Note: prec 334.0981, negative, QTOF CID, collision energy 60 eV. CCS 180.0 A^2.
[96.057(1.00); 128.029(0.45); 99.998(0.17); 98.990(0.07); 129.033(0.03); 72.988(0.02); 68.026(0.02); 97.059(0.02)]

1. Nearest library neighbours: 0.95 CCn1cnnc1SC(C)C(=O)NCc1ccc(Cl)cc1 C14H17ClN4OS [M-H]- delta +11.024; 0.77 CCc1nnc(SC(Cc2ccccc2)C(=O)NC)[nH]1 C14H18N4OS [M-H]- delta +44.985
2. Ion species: [M-H]-
3. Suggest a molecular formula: C14H17N5O3S
4. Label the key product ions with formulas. 128.029 C4H6N3S-, 99.998 C2H2N3S-, 96.057 C4H6N3-
5. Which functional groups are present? amide; nitro; thioether; benzene ring
6. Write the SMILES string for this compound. CCn1cnnc1SCCC(=O)Nc1cccc([N+](=O)[O-])c1C
